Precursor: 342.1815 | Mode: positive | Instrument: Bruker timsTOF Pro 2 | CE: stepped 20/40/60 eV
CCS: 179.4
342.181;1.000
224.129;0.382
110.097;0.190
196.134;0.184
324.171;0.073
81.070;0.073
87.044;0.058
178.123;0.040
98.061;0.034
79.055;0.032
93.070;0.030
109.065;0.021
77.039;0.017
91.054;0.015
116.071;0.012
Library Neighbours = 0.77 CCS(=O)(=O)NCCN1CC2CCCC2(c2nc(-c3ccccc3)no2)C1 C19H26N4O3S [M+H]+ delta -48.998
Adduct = [M+H]+
Formula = C19H23N3O3
Smiles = O=C(O)CCCN1CC2CCCC2(c2nc(-c3ccccc3)no2)C1
